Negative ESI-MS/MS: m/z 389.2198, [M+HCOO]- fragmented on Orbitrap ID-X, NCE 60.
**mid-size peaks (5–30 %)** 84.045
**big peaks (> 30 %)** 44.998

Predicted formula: C19H28N4O2. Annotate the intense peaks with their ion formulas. 84.045 C4H6NO-. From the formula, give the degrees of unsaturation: 8. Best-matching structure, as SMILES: Cn1nc(C2CC2)cc1CNC(=O)C1CCCCC1N1CCCC1=O.
